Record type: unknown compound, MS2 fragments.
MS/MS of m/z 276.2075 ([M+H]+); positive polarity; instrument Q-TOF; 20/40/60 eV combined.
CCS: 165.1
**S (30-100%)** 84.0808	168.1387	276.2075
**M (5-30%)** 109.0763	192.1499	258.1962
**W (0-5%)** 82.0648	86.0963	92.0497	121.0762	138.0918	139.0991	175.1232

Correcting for [M+H]+, the parent compound comes out at 276.2075 - 1.0073 = 275.2002 Da.
Tolerance 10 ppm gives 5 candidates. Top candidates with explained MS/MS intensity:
C16H25N3O +1.7 ppm, 92%
C13H26FN3O2 -2.5 ppm, 77%
C14H30NO2P -4.3 ppm, 77%
C15H30ClNO -5.0 ppm, 23%
C9H22FN9 +7.3 ppm, 34%
Scoring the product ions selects C16H25N3O (mass error +1.7 ppm, RDBE 6).
Major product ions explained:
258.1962 C16H24N3+, loss of water (H2O)
192.1499 C11H18N3+, loss of C5H8O
168.1387 C10H18NO+, loss of C6H8N2
109.0763 C6H9N2+, loss of C10H17NO
84.0808 C5H10N+, loss of C11H16N2O
The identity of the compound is CCC(C)C(=O)N1CCCC1CNc1cccc(C)n1, formula C16H25N3O.
